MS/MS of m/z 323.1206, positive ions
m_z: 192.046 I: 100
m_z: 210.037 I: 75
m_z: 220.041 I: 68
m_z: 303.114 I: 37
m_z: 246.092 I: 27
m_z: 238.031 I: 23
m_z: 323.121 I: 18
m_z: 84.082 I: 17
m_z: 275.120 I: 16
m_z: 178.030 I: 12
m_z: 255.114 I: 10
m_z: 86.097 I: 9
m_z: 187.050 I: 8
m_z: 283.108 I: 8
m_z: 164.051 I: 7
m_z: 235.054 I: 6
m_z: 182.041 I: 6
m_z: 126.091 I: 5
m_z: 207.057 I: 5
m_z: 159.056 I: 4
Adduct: [M+H]+
Formula: C16H16F2N2O3
Precursor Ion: C16H17F2N2O3+
Fragments: 303.114 C16H16FN2O3+; 238.031 C11H6F2NO3+; 220.041 C11H7FNO3+; 210.037 C10H6F2NO2+; 192.046 C10H7FNO2+; 178.030 C9H5FNO2+; 86.097 C5H12N+; 84.082 C5H10N+
Neutral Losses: FH (hydrogen fluoride) to 303.114
Groups: amide, imide, benzene ring
Smiles: O=C(CN1C(=O)c2ccccc2C(F)(F)C1=O)NCC1CCC1
Instrument: Bruker timsTOF Pro 2
Collision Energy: 20 eV
Ccs: 170.9
